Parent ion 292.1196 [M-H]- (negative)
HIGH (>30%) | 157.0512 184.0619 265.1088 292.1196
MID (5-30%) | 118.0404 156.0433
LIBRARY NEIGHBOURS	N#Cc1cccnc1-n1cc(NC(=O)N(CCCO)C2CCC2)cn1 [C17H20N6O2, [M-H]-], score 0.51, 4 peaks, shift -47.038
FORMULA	C16H15N5O
PRECURSOR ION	C16H14N5O-
NEUTRAL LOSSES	CHN (hydrogen cyanide) to 265.1088
SMILES	CC1=C(C(=O)Nc2cnn(-c3ncccc3C#N)c2)CCC1
INSTRUMENT	Orbitrap ID-X
COLLISION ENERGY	NCE 30
